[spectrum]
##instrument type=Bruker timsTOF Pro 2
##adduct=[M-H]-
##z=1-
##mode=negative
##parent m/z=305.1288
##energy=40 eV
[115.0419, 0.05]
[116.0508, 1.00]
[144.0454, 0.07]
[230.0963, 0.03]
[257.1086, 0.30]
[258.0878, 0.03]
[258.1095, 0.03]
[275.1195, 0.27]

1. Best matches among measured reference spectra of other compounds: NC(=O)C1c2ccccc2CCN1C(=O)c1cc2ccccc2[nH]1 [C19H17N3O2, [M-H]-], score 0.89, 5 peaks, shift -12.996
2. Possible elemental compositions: C19H18N2O2 (-2.5 ppm), C13H23ClF4O (-4.2 ppm), C12H18N8S (-4.7 ppm), C8H21ClF2N6O2 (-7.1 ppm); 33 CHNOPSFCl formulas within 10 ppm
3. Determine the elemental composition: C19H18N2O2
4. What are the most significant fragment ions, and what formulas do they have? 275.1195 C18H15N2O-, 257.1086 C18H13N2-, 144.0454 C9H6NO-, 116.0508 C8H6N-, 115.0419 C8H5N-
5. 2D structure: c12cccc(C(=O)N3CCc4ccccc4C3CO)c1[nH]cc2
6. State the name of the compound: [2-(1H-indole-7-carbonyl)-1,2,3,4-tetrahydroisoquinolin-1-yl]methanol
